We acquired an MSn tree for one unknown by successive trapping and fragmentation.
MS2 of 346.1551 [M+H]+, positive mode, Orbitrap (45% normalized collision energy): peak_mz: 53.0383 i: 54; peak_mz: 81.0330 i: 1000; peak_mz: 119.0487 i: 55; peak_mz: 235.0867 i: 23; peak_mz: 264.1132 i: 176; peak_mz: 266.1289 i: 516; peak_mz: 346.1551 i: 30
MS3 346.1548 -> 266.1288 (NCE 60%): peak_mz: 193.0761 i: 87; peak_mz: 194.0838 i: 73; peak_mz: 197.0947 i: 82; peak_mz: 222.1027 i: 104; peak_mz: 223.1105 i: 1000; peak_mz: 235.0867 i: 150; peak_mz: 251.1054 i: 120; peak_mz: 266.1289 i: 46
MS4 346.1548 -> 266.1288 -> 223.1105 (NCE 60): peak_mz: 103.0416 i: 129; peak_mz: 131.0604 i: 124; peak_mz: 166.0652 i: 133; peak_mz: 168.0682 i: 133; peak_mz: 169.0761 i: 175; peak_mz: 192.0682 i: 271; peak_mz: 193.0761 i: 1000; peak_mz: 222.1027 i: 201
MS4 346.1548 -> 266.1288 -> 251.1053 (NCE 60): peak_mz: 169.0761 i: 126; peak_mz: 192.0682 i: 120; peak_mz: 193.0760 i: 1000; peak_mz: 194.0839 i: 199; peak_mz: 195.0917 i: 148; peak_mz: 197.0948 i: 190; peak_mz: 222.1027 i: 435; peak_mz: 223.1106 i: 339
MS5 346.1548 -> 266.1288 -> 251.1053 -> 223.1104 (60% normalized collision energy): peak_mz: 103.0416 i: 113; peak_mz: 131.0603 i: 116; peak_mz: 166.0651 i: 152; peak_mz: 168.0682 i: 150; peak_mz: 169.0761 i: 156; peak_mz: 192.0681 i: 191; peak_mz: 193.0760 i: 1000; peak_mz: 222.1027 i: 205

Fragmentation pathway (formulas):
C21H20N3O2+ -(C5H4O)-> C16H16N3O+ -(C2H3O)-> C14H13N3+
C21H20N3O2+ -(C5H4O)-> C16H16N3O+ -(CH3)-> C15H13N3O+ -(CO)-> C14H13N3+
1. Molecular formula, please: C21H19N3O2
2. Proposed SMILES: COc1ccc(-c2nc(N(C)Cc3ccco3)c3ccccc3n2)cc1
3. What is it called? N-[(FURAN-2-YL)METHYL]-2-(4-METHOXYPHENYL)-N-METHYLQUINAZOLIN-4-AMINE
